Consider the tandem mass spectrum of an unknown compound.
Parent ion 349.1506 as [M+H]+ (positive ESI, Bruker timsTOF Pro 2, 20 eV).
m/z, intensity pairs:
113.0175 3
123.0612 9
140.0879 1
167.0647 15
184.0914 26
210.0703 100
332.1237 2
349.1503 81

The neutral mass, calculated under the [M+H]+ assumption, is 349.1506 - 1.0073 = 348.1433 Da.
Candidates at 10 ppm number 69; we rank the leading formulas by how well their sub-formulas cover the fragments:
C14H22F2N4O2S +0.5 ppm, 100%
C13H24ClF3N2O3 +1.6 ppm, 100%
C13H21FN4O6 -3.4 ppm, 100%
C17H21FN4OS +3.8 ppm, 100%
C17H21FN4OS and C13H21FN4O6 explain the fragments about equally well. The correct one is C17H21FN4OS (+3.8 ppm, RDBE 9).
Fragments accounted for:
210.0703 C9H12N3OS+, loss of C8H10FN
123.0612 C8H8F+, loss of C9H14N4OS
Assigned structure Cc1ccc(CNC(=O)NC2CCN(c3nccs3)CC2)cc1F; molecular formula C17H21FN4OS.
